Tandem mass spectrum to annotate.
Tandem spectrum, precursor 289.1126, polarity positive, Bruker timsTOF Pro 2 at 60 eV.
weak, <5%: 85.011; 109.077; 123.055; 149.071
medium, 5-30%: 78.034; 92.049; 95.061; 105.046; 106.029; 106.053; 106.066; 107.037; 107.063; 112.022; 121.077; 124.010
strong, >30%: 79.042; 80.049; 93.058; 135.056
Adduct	[M+H]+
Precursor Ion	C14H17N4OS+
Formula	C14H16N4OS
Rdbe	9
Smiles	Cn1cc(C2CSCCN2C(=O)c2ccncc2)cn1
